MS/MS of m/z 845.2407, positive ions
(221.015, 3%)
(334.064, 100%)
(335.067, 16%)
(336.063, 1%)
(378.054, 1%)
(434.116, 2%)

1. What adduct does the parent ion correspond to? [2M+Na]+
2. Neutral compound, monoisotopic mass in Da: 411.1264
3. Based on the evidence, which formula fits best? C18H22FN3O5S
4. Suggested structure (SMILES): C1(C(=O)Nc2nc3c(OC)cc(F)cc3s2)COCCN1C(=O)OC(C)(C)C
5. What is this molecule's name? tert-butyl 3-[(6-fluoro-4-methoxy-1,3-benzothiazol-2-yl)carbamoyl]morpholine-4-carboxylate
6. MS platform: Bruker timsTOF Pro 2
7. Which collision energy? 60 eV
8. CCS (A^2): 277.7
